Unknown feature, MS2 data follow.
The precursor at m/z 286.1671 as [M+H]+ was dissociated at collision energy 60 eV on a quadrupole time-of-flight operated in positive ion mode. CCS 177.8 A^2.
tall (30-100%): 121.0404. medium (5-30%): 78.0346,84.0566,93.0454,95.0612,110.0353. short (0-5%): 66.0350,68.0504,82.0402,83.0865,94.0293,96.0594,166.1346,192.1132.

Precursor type [M+H]+; M(neutral) = 286.1671 - 1.0073 = 285.1598 Da.
There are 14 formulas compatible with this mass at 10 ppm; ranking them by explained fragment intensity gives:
C12H23N5OS -8.8 ppm, 100%
C12H20FN5O2 -1.0 ppm, 99%
C13H24N3O2P -2.8 ppm, 99%
C15H19N5O +3.0 ppm, 99%
Tied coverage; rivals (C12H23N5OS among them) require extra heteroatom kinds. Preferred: C15H19N5O, +3.0 ppm, RDBE 9.
Given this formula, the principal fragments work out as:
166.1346 C9H16N3+, loss of C6H4N2O
121.0404 C6H5N2O+, loss of C9H15N3
110.0353 C4H4N3O+, loss of C11H16N2
95.0612 C5H7N2+, loss of C10H13N3O
93.0454 C5H5N2+, loss of C10H15N3O
84.0566 C3H6N3+, loss of C12H14N2O
78.0346 C5H4N+, loss of C10H16N4O
Proposed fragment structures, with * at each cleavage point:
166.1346 *Nc1cc(C2CCCCC2)[nH]n1
121.0404 *C(=O)Nc1cccnc1
110.0353 *C(=O)Nc1cc(*)[nH]n1
95.0612 *Nc1cccnc1
We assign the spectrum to 3-(5-cyclohexyl-1H-pyrazol-3-yl)-1-(pyridin-3-yl)urea, formula C15H19N5O, SMILES O=C(Nc1cccnc1)Nc1cc(C2CCCCC2)[nH]n1.
